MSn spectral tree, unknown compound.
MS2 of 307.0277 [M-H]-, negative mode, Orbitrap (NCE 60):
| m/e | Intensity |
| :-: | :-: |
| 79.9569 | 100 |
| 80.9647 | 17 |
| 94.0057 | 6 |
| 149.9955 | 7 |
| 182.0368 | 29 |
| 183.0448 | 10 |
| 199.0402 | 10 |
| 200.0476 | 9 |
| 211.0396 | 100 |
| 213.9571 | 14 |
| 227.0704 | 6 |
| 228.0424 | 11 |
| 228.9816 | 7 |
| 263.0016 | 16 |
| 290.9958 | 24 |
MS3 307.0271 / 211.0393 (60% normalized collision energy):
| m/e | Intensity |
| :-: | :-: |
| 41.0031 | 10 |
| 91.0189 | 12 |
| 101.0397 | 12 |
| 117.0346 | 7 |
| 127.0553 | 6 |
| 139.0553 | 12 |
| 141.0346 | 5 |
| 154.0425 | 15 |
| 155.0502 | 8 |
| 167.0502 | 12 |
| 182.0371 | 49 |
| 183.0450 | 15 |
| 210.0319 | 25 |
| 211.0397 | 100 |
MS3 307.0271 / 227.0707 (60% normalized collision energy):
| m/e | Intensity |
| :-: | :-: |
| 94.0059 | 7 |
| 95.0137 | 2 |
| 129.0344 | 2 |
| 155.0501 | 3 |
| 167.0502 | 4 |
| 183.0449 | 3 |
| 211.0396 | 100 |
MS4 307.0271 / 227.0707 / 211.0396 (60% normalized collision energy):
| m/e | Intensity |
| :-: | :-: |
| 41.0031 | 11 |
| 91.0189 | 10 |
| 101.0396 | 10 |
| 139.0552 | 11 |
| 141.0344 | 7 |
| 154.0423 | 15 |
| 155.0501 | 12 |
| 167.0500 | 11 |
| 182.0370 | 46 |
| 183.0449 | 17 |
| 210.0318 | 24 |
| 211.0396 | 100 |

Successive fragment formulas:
C14H11O6S-, minus CH4O3S gives C13H7O3-
C14H11O6S-, minus O3S gives C14H11O3-, minus CH4 gives C13H7O3-
Formula: C14H12O6S
Smiles: c1(O)cc(OC)c(S(=O)(=O)O)cc1C(=O)c1ccccc1
Name: Sulisobenzone
